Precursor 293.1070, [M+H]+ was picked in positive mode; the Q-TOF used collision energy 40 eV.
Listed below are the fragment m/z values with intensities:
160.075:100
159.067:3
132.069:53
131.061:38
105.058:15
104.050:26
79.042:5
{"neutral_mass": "292.0994", "formula": "C13H16N4O2S", "precursor_ion": "C13H17N4O2S+", "smiles": "O=S(=O)(CCC1CC1)Nc1cc(-c2ccncc2)n[nH]1"}
